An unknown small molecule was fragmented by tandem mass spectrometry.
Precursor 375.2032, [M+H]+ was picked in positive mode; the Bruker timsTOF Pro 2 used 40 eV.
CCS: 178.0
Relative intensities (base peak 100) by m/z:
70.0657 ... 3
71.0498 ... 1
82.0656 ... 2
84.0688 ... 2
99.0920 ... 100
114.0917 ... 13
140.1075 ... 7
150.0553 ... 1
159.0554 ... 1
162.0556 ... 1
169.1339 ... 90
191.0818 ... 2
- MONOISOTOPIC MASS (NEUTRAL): 374.1954
- What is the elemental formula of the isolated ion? C19H27N4O4+
- Identify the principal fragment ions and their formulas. 169.1339 C9H17N2O+, 140.1075 C8H14NO+, 114.0917 C6H12NO+, 99.0920 C5H11N2+, 70.0657 C4H8N+
- Annotate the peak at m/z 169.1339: C9H17N2O+
- For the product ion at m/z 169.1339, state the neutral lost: C10H10N2O3
- Formula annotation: C19H26N4O4
- Anyone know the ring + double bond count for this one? 9
- What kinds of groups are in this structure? amide, methoxy, tertiary amine, benzene ring, piperazine
- Inferred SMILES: COc1ccc(OCc2noc(CN3CCN(C(=O)C(C)C)CC3)n2)cc1
- Which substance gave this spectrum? 1-[4-({3-[(4-methoxyphenoxy)methyl]-1,2,4-oxadiazol-5-yl}methyl)piperazin-1-yl]-2-methylpropan-1-one
